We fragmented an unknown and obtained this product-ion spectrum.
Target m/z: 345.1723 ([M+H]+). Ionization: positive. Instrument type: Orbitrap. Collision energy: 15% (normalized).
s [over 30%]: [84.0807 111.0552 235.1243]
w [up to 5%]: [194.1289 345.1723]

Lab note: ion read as [M+H]+, so M = 345.1723 - 1.0073 = 344.1650 Da.
Elemental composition C18H21FN4O2 (+0.5 ppm, RDBE 10), picked from 26 formulas within 5 ppm.
Explaining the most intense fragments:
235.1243 C13H16FN2O+, loss of C5H6N2O
111.0552 C5H7N2O+, loss of C13H15FN2O
84.0807 C5H10N+, loss of C13H12FN3O2; tetrahydropyridinium (piperidine type)
Verdict: Cc1nccc(OC2CCN(C(=O)NCc3ccc(F)cc3)CC2)n1 (formula C18H21FN4O2).
